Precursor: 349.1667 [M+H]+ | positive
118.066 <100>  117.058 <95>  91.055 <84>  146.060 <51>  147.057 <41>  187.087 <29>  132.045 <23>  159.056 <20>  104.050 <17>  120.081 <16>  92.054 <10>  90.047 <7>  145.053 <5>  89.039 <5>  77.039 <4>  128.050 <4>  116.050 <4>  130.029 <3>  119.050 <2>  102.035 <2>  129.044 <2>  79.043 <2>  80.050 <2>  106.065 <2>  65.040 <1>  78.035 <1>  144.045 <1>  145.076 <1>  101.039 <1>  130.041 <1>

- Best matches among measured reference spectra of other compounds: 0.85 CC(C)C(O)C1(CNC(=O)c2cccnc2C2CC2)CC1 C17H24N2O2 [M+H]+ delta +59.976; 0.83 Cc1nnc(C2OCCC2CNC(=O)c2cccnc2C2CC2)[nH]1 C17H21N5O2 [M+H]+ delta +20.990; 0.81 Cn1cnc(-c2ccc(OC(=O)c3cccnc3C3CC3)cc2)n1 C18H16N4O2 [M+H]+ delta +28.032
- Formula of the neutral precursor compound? C20H20N4O2
- Structure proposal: C(=O)(NC(C)Cn1ncc2ccccc2c1=O)C1CC1c1ccncc1
- Putative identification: rac-(1R,2R)-N-[1-(1-oxo-1,2-dihydrophthalazin-2-yl)propan-2-yl]-2-(pyridin-4-yl)cyclopropane-1-carboxamide
- Which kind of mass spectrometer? Bruker timsTOF Pro 2
- Which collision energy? 60 eV
- CCS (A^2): 189.2
